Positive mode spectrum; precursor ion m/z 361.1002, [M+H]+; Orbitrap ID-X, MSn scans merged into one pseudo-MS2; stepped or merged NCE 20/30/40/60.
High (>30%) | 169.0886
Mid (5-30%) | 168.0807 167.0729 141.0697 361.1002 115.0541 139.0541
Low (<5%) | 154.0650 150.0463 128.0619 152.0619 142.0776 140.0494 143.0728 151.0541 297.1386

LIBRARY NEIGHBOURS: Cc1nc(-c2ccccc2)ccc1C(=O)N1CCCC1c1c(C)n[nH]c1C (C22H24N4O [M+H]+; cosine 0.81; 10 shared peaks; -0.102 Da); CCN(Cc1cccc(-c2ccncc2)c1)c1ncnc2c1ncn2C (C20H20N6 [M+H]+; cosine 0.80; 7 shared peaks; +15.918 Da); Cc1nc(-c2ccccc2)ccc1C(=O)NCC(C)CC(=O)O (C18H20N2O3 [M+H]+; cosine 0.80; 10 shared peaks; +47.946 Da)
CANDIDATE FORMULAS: C21H16N2O2S (-0.9 ppm), C15H19Cl2FN4O (+2.6 ppm), C29H12 (-2.7 ppm); 62 CHNOPSFCl formulas within 5 ppm
FORMULA: C21H16N2O2S
FRAGMENTS: 169.0886 C12H11N+, 168.0807 C12H10N+, 167.0729 C12H9N+
RDBE: 15
SMILES: O=S(=O)(Nc1ccc(-c2ccccc2)cc1)c1cccc2cccnc12
NAME: N-(biphenyl-4-yl)quinoline-8-sulfonamide
